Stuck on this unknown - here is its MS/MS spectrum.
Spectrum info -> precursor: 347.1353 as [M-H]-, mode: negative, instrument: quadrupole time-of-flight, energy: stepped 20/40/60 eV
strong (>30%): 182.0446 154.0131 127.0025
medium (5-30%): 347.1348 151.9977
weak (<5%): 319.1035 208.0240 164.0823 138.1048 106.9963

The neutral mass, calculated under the [M-H]- assumption, is 347.1353 + 1.0073 = 348.1426 Da.
Within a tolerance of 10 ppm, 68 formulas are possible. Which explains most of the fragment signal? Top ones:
C11H21ClN8O3 +0.2 ppm, 97%
C10H21N8O4P +0.7 ppm, 98%
C17H21FN4OS +1.6 ppm, 99%
C14H22F2N4O2S -1.7 ppm, 97%
Formula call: C17H21FN4OS | +1.6 ppm | RDBE 9
So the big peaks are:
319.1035 C15H16FN4OS-, loss of ethylene (C2H4)
208.0240 C10H7FNOS-, loss of C7H13N3
182.0446 C9H9FNS-, loss of C8H11N3O
154.0131 C7H5FNS-, loss of C10H15N3O
151.9977 C7H3FNS-, loss of C10H17N3O
127.0025 C6H4FS-, loss of C11H16N4O
106.9963 C6H3S-, loss of C11H17FN4O
Fragment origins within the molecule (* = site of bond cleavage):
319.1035 *Sc1c(F)cccc1C(*)NC(=O)NCCCc1cn[nH]c1C
208.0240 *C(=O)NC1CCSc2c(F)cccc21
182.0446 *NC1CCSc2c(F)cccc21
127.0025 *Sc1c(*)cccc1F
Annotation: C(CCc1cn[nH]c1C)NC(=O)NC1CCSc2c(F)cccc21, C17H21FN4OS
